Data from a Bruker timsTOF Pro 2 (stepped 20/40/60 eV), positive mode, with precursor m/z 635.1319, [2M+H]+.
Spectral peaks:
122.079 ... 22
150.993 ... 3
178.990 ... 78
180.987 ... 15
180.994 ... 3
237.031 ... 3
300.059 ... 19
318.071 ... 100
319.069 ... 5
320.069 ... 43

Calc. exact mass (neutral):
317.0630
Which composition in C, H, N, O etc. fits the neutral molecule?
C14H14ClF2NO3
Main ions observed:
122.079 C5H10F2N+
Can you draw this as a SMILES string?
CC(O)CN(CC(F)F)C(=O)c1ccc(Cl)c2occc12
Identity:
7-chloro-N-(2,2-difluoroethyl)-N-(2-hydroxypropyl)-1-benzofuran-4-carboxamide
